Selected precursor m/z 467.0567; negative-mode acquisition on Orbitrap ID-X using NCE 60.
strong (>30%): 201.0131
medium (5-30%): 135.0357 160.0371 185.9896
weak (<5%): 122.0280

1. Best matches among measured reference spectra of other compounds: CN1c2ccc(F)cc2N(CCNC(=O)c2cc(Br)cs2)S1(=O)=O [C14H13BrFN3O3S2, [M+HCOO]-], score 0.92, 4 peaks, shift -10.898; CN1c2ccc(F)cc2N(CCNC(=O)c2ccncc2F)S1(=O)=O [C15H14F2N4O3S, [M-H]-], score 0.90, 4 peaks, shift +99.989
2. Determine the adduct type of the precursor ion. [M+Cl]-
3. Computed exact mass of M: 432.0879
4. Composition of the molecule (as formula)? C17H16F4N4O3S
5. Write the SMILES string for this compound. CN1c2ccc(F)cc2N(CCNC(=O)Nc2ccccc2C(F)(F)F)S1(=O)=O
